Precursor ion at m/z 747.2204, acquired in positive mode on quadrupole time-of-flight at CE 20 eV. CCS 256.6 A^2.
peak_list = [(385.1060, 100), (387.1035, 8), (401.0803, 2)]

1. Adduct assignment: [2M+Na]+
2. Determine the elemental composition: C15H18N6O3S
